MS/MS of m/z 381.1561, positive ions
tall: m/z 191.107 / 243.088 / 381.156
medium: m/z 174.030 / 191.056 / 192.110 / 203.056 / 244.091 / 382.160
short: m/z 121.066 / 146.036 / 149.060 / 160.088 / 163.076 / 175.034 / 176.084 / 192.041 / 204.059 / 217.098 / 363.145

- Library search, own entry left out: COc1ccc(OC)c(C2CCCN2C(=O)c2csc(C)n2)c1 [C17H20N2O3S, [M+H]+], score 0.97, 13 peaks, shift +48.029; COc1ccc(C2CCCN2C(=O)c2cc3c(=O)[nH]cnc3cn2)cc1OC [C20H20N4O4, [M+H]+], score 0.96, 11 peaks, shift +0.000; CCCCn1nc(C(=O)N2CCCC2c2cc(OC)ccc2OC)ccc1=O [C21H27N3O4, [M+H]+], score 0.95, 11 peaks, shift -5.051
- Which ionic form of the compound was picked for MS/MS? [M+H]+
- Top-ranked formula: C20H20N4O4
- What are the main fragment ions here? 243.088 C12H11N4O2+, 203.056 C9H7N4O2+, 191.107 C12H15O2+, 191.056 C8H7N4O2+, 174.030 C8H4N3O2+
- Give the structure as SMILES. COc1ccc(OC)c(C2CCCN2C(=O)c2cc3c(=O)[nH]cnc3cn2)c1
- Identity: 6-[2-(2,5-dimethoxyphenyl)pyrrolidine-1-carbonyl]-3H,4H-pyrido[3,4-d]pyrimidin-4-one
- Instrument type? Bruker timsTOF Pro 2
- Which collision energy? 20 eV
- CCS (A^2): 184.1
